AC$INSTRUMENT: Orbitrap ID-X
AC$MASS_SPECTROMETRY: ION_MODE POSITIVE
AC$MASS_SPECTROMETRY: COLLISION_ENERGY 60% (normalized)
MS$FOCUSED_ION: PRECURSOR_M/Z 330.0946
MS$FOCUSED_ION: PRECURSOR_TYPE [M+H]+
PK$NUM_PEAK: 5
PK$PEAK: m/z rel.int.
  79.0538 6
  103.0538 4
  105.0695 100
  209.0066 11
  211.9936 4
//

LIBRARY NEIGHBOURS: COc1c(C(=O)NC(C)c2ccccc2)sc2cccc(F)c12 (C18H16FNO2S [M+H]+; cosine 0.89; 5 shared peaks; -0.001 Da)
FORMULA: C18H16FNO2S
FRAGMENTS: 209.0066 C10H6FO2S+; 105.0695 C8H9+; 103.0538 C8H7+; 79.0538 C6H7+
SMILES: COc1c(C(=O)NCc2ccccc2C)sc2cccc(F)c12
